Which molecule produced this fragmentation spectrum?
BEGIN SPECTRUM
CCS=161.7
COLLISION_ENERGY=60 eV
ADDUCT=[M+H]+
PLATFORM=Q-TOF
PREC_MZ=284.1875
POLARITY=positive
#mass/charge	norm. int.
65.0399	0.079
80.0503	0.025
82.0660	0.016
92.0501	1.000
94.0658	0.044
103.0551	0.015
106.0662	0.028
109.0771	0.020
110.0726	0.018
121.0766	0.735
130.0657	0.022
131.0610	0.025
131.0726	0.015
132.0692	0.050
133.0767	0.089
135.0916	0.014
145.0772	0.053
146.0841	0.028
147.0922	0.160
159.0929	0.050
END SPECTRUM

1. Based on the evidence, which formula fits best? C16H21N5
2. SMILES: CN(c1cccnn1)C1CCN(c2cccc(C)n2)CC1
